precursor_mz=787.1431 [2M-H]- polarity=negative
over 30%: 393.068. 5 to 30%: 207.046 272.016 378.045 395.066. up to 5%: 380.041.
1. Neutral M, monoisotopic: 394.0754
2. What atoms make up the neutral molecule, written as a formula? C18H19ClN2O4S
3. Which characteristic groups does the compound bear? amide; methoxy; aniline nitrogen; sulfonamide; benzene ring; aryl chloride
4. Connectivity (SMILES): COc1ccc(NS(=O)(=O)c2cc(NC(=O)C3CCC3)ccc2Cl)cc1
5. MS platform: Bruker timsTOF Pro 2
6. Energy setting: stepped 20/40/60 eV
7. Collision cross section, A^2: 266.7
